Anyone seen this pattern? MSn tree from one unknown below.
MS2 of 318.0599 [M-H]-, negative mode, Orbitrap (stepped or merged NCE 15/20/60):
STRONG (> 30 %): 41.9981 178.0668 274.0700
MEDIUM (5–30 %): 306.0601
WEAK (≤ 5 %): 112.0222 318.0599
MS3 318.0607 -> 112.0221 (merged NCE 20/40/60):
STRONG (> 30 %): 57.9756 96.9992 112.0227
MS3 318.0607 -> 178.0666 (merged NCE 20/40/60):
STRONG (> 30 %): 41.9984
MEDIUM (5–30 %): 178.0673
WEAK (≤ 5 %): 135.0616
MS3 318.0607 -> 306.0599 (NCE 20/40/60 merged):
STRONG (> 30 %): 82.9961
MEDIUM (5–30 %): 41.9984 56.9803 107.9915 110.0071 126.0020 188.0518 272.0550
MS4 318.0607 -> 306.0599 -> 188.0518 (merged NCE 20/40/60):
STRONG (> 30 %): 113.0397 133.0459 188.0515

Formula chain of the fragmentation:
C16H13FNO3S- -(C11H7FO3)-> C5H6NS-
C16H13FNO3S- -(C)-> C15H13FNO3S-
- Which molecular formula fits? C16H14FNO3S
- Structure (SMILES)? c1cc(C2CC2C(=O)NCc2ccc(C(=O)O)s2)ccc1F
